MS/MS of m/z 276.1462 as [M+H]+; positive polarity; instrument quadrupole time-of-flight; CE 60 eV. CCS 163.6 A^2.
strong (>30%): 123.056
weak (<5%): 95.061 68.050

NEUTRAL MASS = 275.1382
FORMULA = C13H17N5O2
PRECURSOR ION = C13H18N5O2+
FRAGMENTS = 123.056 C6H7N2O+, 95.061 C5H7N2+
GROUPS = amide, pyrazole
SMILES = Cc1cn(C)nc1C(=O)N(C)Cc1noc(C2CC2)n1
